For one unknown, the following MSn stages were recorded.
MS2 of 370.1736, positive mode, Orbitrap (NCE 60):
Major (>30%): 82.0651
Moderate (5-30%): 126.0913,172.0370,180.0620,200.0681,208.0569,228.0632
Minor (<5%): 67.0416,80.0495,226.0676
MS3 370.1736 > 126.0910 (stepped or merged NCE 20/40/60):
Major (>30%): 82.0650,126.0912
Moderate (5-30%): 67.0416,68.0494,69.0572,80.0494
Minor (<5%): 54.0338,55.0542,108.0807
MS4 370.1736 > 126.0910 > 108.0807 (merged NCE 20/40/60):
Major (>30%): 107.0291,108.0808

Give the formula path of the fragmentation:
C18H23F3N3O2+ -(C11H11F3N2O)-> C7H12NO+ -(H2O)-> C7H10N+
{"adduct": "[M+H]+", "formula": "C18H22F3N3O2", "smiles": "O=C(CCC1CCNC1)NC1CC(=O)N(c2cccc(C(F)(F)F)c2)C1"}
